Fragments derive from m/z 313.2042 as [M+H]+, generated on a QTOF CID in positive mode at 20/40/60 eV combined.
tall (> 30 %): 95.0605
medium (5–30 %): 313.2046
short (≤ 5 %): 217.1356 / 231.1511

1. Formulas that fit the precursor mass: C17H29ClN2O (+0.3 ppm), C15H25FN4O2 (+2.5 ppm), C14H30ClFN2O2 (-3.4 ppm), C14H29FO6 (+6.7 ppm); 16 CHNOPSFCl formulas within 10 ppm
2. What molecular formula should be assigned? C15H25FN4O2
3. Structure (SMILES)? CCOCC(=O)N(C)CC1CC(F)CN1Cc1cnn(C)c1
